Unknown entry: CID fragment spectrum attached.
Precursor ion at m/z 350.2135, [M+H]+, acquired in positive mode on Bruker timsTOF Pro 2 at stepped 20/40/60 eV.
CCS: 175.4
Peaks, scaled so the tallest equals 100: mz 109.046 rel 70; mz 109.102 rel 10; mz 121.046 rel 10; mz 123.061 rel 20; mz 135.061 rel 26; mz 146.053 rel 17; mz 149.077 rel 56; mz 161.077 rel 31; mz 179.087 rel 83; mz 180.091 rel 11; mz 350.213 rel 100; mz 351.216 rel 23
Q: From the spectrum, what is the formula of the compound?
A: C20H28FNO3
Q: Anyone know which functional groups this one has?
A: amide; benzene ring; aryl fluoride
Q: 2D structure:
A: CC(C)C1OCCC1CNC(=O)C1(c2cccc(F)c2)CCOCC1
